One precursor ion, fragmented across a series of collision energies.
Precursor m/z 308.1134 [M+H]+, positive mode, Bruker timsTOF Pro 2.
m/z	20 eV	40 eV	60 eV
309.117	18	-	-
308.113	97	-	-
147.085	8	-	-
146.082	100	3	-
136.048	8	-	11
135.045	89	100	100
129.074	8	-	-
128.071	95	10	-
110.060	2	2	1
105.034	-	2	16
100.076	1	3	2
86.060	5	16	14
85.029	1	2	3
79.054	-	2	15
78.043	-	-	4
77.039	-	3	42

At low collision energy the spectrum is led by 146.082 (C6H12NO3+); at high energy, 135.045 (C8H7O2+) takes over.
Q: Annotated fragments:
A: 146.082 C6H12NO3+, 135.045 C8H7O2+, 128.071 C6H10NO2+, 105.034 C7H5O+, 86.060 C4H8NO+, 79.054 C6H7+, 77.039 C6H5+
Q: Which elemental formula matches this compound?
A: C15H17NO6
Q: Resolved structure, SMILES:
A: O=C(O)CC1CN(C(=O)Cc2ccc3c(c2)OCO3)CCO1
Q: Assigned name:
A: 2-{4-[2-(1,3-dioxaindan-5-yl)acetyl]morpholin-2-yl}acetic acid
